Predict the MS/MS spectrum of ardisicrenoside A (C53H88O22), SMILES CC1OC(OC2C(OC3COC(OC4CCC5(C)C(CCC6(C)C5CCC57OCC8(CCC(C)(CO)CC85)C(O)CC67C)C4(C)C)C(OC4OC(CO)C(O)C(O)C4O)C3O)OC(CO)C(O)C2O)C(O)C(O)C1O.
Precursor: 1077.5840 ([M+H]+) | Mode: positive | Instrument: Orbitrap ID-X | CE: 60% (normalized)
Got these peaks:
85.0281 (100)
71.0489 (52)
97.0282 (45)
83.0488 (39)
69.0332 (36)
81.0696 (26)
121.1009 (25)
95.0852 (25)
